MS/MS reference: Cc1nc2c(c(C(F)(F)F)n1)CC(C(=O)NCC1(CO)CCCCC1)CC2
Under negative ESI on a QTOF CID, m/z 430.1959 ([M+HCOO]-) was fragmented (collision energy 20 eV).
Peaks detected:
(195.0739 9);(344.1786 8);(364.1850 16);(365.1842 2);(384.1901 100);(430.1953 3)
CCS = 203.3
